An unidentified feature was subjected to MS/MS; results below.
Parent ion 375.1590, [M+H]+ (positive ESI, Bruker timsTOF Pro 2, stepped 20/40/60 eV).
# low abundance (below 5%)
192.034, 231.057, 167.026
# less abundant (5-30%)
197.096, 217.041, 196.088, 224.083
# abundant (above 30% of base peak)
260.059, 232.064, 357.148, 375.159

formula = C19H23ClN4O2
smiles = Cc1cc(C)nc(Nc2ccc(Cl)c(C(=O)N3CCCC(C)(O)C3)c2)n1
